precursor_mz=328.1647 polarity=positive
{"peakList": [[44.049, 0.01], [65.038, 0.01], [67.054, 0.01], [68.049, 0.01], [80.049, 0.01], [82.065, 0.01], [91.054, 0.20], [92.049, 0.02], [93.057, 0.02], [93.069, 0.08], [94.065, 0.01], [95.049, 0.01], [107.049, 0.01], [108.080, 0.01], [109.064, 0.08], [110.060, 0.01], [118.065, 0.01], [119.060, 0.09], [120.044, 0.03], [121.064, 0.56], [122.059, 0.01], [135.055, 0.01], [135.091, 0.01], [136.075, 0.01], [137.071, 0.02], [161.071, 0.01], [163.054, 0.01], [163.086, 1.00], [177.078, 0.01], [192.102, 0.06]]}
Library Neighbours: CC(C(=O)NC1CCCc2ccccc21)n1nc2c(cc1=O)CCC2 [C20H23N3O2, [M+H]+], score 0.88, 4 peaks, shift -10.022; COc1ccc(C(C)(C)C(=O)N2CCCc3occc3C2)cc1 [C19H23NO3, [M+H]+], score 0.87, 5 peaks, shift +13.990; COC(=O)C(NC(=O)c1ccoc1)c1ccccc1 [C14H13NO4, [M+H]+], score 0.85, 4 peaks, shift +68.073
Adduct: [M+H]+
Candidate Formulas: C13H22ClN7O (0.0 ppm), C12H22N7O2P (+0.5 ppm), C18H21N3O3 (-2.7 ppm), C11H26FN5OS2 (+3.5 ppm); 18 CHNOPSFCl formulas within 5 ppm
Formula: C18H21N3O3
Precursor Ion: C18H22N3O3+
Diagnostic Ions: 91.054 = benzyl/tropylium
Smiles: COc1ccccc1CC(=O)NCCn1nc(C2CC2)ccc1=O
Instrument: Orbitrap ID-X
Collision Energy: NCE 60%
